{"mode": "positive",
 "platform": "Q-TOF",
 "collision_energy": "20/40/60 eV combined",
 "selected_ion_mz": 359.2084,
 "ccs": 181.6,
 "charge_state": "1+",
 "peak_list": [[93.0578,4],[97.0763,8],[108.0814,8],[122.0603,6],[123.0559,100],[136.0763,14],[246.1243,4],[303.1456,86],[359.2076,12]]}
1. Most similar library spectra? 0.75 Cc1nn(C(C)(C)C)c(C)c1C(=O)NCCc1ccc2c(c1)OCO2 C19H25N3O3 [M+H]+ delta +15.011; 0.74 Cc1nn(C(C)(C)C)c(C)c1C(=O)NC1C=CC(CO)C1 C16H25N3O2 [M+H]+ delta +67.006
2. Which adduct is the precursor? [M+H]+
3. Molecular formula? C19H26N4O3
4. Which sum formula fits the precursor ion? C19H27N4O3+
5. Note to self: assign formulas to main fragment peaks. 303.1456 C15H19N4O3+; 136.0763 C8H10NO+; 123.0559 C6H7N2O+; 108.0814 C7H10N+; 97.0763 C5H9N2+
6. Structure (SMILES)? Cc1cc(OCC(N)=O)ccc1NC(=O)c1c(C)nn(C(C)(C)C)c1C
